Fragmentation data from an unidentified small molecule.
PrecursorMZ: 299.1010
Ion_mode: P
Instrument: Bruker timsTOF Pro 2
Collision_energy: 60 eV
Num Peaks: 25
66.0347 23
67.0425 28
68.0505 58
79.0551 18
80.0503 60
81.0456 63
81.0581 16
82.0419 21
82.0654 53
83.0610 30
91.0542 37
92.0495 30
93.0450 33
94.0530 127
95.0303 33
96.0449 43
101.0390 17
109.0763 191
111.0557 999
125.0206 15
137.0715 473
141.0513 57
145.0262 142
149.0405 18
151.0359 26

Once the [M+H]+ adduct is accounted for, M = 299.1010 - 1.0073 = 298.0937 Da.
Accurate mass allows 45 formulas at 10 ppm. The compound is C14H13F3N2O2 (+2.7 ppm, 8 rings plus double bonds).
Fragment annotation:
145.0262 C7H4F3+, loss of C7H10N2O2
141.0513 C8H7F2+, loss of C6H7FN2O2
111.0557 C5H7N2O+, loss of C9H7F3O
109.0763 C6H9N2+, loss of C8H5F3O2
94.0530 C5H6N2+, loss of C9H8F3O2
Answer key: 5-methyl-2-{2-[4-(trifluoromethyl)phenoxy]ethyl}-2,3-dihydropyridazin-3-one (C14H13F3N2O2); SMILES Cc1cnn(CCOc2ccc(C(F)(F)F)cc2)c(=O)c1
